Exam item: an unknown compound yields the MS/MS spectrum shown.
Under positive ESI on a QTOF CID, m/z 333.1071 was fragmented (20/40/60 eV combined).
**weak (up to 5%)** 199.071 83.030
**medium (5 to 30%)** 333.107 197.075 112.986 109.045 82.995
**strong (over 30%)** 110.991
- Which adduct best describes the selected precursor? [M+H]+
- Proposed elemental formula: C17H17FN2O2S
- Give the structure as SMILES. O=C(Cc1ccccc1F)N1CCN(C(=O)c2ccsc2)CC1
